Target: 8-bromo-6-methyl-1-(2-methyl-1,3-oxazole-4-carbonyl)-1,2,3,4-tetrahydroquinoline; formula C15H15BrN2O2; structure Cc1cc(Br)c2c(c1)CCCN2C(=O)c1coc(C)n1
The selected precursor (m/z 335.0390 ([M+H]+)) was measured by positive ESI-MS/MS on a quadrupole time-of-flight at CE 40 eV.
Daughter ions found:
major (30-100%):
110.024 [C5H4NO2+]	214.111 [C13H14N2O+]
moderate (5-30%):
82.029 [C4H4NO+]	146.097 [C10H12N+]	213.104 [C13H13N2O+]	224.008 [C10H11BrN+]	239.119 [C15H15N2O+]	241.098 [C14H13N2O2+]
